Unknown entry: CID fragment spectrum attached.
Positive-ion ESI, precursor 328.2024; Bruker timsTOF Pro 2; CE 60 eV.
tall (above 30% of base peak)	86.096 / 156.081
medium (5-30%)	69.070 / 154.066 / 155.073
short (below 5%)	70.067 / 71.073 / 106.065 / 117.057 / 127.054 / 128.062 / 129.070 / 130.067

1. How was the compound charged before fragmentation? [M+H]+
2. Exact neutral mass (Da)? 327.1947
3. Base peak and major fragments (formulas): 156.081 C11H10N+; 154.066 C11H8N+; 86.096 C5H12N+
4. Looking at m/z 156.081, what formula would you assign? C11H10N+
5. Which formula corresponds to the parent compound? C19H25N3O2
6. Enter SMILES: CC(=O)NC(C(=O)NCCc1cccc2cccnc12)C(C)(C)C
7. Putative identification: (2S)-2-acetamido-3,3-dimethyl-N-[2-(quinolin-8-yl)ethyl]butanamide
